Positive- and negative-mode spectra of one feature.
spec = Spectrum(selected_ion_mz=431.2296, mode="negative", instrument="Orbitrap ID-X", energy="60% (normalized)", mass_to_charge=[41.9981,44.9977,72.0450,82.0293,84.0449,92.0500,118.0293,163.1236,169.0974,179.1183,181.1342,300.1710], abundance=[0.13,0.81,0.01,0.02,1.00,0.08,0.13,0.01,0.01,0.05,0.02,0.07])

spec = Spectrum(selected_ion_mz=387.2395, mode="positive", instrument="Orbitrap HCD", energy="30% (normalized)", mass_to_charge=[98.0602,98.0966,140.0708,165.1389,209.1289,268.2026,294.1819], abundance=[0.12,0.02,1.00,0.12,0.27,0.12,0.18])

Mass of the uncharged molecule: 386.2314 from 431.2296 as [M+HCOO]-; 386.2322 from 387.2395 as [M+H]+.
Q: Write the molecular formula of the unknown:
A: C21H30N4O3
Q: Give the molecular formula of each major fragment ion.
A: from the [M+H]+ precursor, 294.1819 C15H24N3O3+, 268.2026 C14H26N3O2+, 209.1289 C11H17N2O2+, 165.1389 C10H17N2+, 140.0708 C7H10NO2+
Q: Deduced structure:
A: C(CC(=O)N(C)CC1CCN(C(=O)Nc2ccccc2)CC1)N1CCCC1=O
